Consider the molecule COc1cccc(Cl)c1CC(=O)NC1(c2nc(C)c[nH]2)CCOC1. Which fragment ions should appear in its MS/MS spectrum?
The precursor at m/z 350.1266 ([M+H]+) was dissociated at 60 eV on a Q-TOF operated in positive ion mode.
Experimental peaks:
strong (>30%): 123.0922 [C7H11N2+] 125.0157 [C7H6Cl+] 151.0872 [C8H11N2O+]
medium (5-30%): 89.0393 [C7H5+] 91.0545 [C7H7+] 95.0608 [C5H7N2+] 99.0001 [C5H4Cl+] 109.0765 [C6H9N2+] 121.0765 [C7H9N2+] 122.0841 [C7H10N2+] 123.0559 [C6H7N2O+] 127.0317 [C7H8Cl+] 133.0767 [C8H9N2+] 155.0264 [C8H8ClO+]
weak (<5%): 83.0613 [C4H7N2+] 107.0610 [C6H7N2+]
Collision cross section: 177.7
